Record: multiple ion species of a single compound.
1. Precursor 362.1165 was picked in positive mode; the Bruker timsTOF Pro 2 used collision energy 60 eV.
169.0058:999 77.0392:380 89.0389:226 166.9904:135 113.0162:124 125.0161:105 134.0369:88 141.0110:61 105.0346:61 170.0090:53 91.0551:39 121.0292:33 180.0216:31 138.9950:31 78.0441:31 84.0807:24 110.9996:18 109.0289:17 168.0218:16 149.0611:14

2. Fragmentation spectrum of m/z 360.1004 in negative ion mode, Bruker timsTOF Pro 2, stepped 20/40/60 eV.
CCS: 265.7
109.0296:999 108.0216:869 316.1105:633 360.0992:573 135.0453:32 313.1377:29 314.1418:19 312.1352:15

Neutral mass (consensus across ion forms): 361.1092 from 362.1165 as [M+H]+; 361.1077 from 360.1004 as [M-H]-
FORMULA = C19H20ClNO4
FRAGMENTS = from the [M+H]+ precursor, 169.0058 C8H6ClO2+; 166.9904 C8H4ClO2+; 113.0162 C6H6Cl+; 89.0389 C7H5+; 77.0392 C6H5+
SMILES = CCN(Cc1c(Cl)cccc1C(=O)O)CC1COc2ccccc2O1
